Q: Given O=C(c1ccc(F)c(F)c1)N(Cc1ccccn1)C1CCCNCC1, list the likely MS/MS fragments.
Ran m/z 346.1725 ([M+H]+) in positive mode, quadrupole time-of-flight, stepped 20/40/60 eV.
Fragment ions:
92.050 = 39 (C6H6N+)
98.097 = 999 (C6H12N+)
113.020 = 52 (C6H3F2+)
141.016 = 151 (C7H3F2O+)
231.073 = 23 (C13H9F2N2+)
238.105 = 20 (C13H14F2NO+)
249.084 = 73 (C13H11F2N2O+)
346.173 = 501 (C19H22F2N3O+)
CCS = 179.1
